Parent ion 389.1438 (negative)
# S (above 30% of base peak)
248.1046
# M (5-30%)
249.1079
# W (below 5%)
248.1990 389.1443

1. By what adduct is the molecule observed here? [M-H]-
2. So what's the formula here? C19H20F2N4O3
3. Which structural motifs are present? amide, lactam, benzene ring, pyrazole, aryl fluoride
4. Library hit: 1-(2,4-difluorophenyl)-5-oxo-N-{1-[(oxolan-2-yl)methyl]-1H-pyrazol-4-yl}pyrrolidine-3-carboxamide
5. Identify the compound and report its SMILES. O=C(Nc1cnn(CC2CCCO2)c1)C1CC(=O)N(c2ccc(F)cc2F)C1
6. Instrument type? Bruker timsTOF Pro 2
7. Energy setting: 20 eV
8. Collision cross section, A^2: 199.6
